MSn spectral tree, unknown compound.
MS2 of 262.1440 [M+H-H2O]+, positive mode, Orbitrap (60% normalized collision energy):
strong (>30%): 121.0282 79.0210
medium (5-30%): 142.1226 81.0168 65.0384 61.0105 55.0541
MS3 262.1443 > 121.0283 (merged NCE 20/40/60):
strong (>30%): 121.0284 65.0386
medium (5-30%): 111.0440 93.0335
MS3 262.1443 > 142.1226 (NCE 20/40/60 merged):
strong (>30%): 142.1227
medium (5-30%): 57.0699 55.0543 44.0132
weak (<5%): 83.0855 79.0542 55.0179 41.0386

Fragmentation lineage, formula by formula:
C15H20NO3+ -(C8H15NO)-> C7H5O2+
C15H20NO3+ -(C7H4O2)-> C8H16NO+
From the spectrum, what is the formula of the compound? C15H21NO4
Superclass/class: Benzene and substituted derivatives / Benzoic acids and derivatives
What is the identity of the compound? Salcaprozic acid
Enter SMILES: O=C(O)CCCCCCCNC(=O)c1ccccc1O
